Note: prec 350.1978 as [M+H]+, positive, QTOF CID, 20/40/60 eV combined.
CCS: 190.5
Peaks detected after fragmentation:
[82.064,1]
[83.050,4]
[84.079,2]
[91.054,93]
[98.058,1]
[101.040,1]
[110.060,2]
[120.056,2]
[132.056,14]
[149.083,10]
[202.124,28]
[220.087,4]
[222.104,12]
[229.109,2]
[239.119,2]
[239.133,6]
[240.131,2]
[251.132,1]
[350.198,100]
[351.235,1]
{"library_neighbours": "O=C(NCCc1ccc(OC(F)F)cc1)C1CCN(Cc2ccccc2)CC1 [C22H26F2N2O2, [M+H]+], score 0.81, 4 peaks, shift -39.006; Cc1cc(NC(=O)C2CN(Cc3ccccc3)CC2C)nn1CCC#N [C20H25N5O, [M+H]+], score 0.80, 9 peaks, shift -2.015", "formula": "C20H23N5O", "fragments": "202.124 C13H16NO+; 149.083 C7H9N4+; 132.056 C7H6N3+; 91.054 C7H7+; 83.050 C5H7O+", "diagnostic_ions": "91.054 = benzyl/tropylium", "smiles": "CC1CN(Cc2ccccc2)CC1C(=O)NCc1nc2cccnc2[nH]1"}
